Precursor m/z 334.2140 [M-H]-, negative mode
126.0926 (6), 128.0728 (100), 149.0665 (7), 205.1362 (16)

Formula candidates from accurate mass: C18H29N3O3 (+1.1 ppm), C12H30N7O2P (+4.2 ppm), C11H26FN9O2 (+5.7 ppm), C18H29F4N (-7.0 ppm), C16H28F3N3O (+8.4 ppm); 16 CHNOPSFCl formulas within 10 ppm. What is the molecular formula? C18H29N3O3. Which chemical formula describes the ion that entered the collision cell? C18H28N3O3-. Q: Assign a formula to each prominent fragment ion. 205.1362 C12H17N2O-, 128.0728 C6H10NO2-, 126.0926 C7H12NO-. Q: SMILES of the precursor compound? OC(=O)C1CCCCN1C(=O)CCc1c(C)nn(CC(C)C)c1C. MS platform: Bruker timsTOF Pro 2. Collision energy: 40 eV. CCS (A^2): 195.4.
